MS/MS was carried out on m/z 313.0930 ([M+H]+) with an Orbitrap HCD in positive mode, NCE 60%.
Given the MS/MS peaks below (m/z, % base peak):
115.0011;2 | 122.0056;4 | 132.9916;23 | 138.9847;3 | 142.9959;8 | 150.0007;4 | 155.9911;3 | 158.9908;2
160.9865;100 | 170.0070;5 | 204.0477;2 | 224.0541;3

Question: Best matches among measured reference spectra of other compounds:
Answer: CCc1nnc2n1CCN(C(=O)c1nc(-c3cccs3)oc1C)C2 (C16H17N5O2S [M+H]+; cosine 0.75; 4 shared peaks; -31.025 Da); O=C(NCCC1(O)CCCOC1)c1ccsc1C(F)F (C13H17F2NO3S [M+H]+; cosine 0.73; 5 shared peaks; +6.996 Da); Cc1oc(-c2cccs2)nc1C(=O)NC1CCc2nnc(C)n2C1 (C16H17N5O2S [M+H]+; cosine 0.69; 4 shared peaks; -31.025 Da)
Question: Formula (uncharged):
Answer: C13H14F2N4OS
Question: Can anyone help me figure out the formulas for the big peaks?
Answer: 160.9865 C6H3F2OS+, 142.9959 C6H4FOS+, 132.9916 C5H3F2S+
Question: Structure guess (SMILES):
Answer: O=C(c1ccsc1C(F)F)N1CCCC(n2cncn2)C1
